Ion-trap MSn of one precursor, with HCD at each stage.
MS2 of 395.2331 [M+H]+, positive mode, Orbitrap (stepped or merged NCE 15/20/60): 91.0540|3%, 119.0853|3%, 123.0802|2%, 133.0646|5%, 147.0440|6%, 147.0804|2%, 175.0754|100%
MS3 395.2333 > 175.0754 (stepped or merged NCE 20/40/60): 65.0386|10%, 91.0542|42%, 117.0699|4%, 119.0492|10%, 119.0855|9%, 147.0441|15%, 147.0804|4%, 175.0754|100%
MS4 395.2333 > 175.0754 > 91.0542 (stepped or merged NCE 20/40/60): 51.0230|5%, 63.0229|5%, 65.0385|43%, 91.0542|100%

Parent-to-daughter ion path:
C24H31N2O3+ -(C13H20N2O)-> C11H11O2+ -(C4H4O2)-> C7H7+
formula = C24H30N2O3
smiles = Cc1cc(C)cc(C(=O)N(NC(=O)c2ccc3c(c2C)CCCO3)C(C)(C)C)c1
name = chromafenozide
